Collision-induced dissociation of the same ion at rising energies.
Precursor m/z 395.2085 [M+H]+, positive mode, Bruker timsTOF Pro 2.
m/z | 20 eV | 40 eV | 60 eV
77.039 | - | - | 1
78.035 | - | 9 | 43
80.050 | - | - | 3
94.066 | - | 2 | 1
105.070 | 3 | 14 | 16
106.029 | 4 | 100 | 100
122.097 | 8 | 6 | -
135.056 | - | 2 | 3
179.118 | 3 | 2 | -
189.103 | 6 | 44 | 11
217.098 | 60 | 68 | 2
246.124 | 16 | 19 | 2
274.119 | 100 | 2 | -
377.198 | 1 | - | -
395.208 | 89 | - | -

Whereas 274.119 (C14H16N3O3+) is the most intense fragment under gentle conditions, 106.029 (C6H4NO+) prevails under harsh ones.
1. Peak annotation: 274.119 C14H16N3O3+, 246.124 C13H16N3O2+, 217.098 C12H13N2O2+, 189.103 C11H13N2O+, 106.029 C6H4NO+, 105.070 C8H9+, 78.035 C5H4N+
2. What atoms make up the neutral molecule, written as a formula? C22H26N4O3
3. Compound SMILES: O=C(CNC(=O)C1CCCN(C(=O)c2ccncc2)C1)NCCc1ccccc1
